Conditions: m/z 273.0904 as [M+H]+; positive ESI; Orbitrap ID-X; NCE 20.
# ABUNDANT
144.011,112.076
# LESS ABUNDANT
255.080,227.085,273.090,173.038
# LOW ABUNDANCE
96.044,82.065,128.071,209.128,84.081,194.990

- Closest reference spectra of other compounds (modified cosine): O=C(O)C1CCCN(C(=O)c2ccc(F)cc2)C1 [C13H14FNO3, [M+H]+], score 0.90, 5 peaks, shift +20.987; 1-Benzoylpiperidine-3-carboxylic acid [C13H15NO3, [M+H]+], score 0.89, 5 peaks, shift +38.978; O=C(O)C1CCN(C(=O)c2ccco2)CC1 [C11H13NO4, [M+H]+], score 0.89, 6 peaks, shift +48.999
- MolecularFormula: C11H16N2O4S
- Annotated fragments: 255.080 C11H15N2O3S+, 227.085 C10H15N2O2S+, 173.038 C6H9N2O2S+, 144.011 C5H6NO2S+, 128.071 C6H10NO2+, 112.076 C6H10NO+, 96.044 C5H6NO+, 82.065 C5H8N+
- Rings/DBs: 5
- Which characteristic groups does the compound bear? carboxylic acid; sulfonamide; piperidine
- Connectivity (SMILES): Cn1ccc(S(=O)(=O)N2CCC(C(=O)O)CC2)c1
